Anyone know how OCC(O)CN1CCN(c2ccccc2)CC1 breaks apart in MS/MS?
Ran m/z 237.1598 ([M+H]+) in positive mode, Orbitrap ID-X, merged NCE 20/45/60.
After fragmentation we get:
# major [over 30%]
237.1596 [C13H21N2O2+]
# moderate [5 to 30%]
56.0493 [C3H6N+]	70.0649 [C4H8N+]	84.0806 [C5H10N+]	104.0493 [C7H6N+]	118.0651 [C8H8N+]	118.0862 [C5H12NO2+]	120.0807 [C8H10N+]	132.0807 [C9H10N+]	160.0995 [C10H12N2+]
# minor [up to 5%]
42.0337 [C2H4N+]	95.0490 [C6H7O+]	100.0755 [C5H10NO+]	103.0541 [C8H7+]	175.1231 [C11H15N2+]
